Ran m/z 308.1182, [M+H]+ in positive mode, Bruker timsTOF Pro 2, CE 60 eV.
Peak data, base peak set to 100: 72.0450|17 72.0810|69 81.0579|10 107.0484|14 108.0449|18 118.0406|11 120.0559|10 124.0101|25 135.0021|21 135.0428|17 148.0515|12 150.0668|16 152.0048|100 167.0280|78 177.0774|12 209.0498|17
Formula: C13H17N5O2S
Rdbe: 8
Groups: amide; methoxy; thioether; pyridine
Smiles: COc1ccc(-n2cnnc2SC(C)C(=O)N(C)C)cn1
